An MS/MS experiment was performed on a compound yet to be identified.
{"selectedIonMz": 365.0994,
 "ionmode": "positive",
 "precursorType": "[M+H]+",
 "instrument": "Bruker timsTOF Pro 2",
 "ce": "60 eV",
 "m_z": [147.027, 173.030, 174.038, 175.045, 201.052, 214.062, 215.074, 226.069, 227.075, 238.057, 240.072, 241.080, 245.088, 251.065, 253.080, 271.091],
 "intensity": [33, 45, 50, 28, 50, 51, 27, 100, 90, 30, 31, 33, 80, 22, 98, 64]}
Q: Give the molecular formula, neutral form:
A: C17H20N2O3S2
Q: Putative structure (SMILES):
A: O=S(=O)(CC)N1CCc2cc(-c3csc(C4CCCO4)n3)ccc21
